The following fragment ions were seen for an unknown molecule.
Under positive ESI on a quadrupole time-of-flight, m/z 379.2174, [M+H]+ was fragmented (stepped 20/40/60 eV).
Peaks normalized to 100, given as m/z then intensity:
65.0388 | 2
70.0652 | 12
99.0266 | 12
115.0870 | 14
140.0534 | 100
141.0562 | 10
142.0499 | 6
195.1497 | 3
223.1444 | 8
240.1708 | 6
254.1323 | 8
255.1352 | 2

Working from [M+H]+: M = 379.2174 - 1.0073 = 378.2101 Da.
Formula: C19H30N4O2S, +3.1 ppm, RDBE 7 (one of 48 candidates at 10 ppm).
Explained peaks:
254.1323 C12H20N3OS+, loss of C7H11NO
223.1444 C12H19N2O2+, loss of C7H12N2S
140.0534 C7H10NS+, loss of C12H21N3O2
115.0870 C5H11N2O+, loss of C14H20N2OS
70.0652 C4H8N+, loss of C15H23N3O2S; pyrrolinium (proline/pyrrolidine immonium)
Identified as Cc1nc(C)c(C(C)NC(=O)C2CCCN2C(=O)NC2CCCCC2)s1 (molecular formula C19H30N4O2S).
